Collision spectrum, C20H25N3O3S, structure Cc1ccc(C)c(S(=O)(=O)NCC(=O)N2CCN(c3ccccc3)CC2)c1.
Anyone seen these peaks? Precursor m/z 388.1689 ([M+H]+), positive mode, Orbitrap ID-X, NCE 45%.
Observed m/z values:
105.070 82 C8H9+
119.073 40 C8H9N+
120.081 94 C8H10N+
123.080 64
133.076 51 C8H9N2+
160.099 49 C10H12N2+
163.123 100 C10H15N2+
189.102 43 C11H13N2O+
